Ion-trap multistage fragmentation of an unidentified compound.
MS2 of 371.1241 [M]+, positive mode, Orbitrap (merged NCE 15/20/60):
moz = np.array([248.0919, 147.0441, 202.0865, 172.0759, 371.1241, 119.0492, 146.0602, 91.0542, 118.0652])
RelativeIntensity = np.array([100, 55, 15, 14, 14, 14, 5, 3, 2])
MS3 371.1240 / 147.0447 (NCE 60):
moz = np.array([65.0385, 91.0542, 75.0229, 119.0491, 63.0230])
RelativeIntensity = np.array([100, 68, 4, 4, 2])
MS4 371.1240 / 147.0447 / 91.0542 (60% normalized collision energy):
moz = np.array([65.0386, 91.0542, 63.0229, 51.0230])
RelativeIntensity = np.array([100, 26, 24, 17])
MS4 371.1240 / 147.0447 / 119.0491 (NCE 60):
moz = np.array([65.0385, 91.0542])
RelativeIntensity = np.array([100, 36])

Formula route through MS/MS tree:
C19H19N2O6+, minus C10H12N2O4 gives C9H7O2+, minus C2O2 gives C7H7+
C19H19N2O6+, minus C10H12N2O4 gives C9H7O2+, minus CO gives C8H7O+
Q: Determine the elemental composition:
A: C19H19N2O6+
Q: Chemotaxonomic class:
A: Organic acids and derivatives > Carboxylic acids and derivatives > Amino acids, peptides, and analogues
Q: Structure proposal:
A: O=C(C=Cc1ccc(O)cc1)NC(CC[n+]1cccc(C(=O)O)c1)C(=O)O
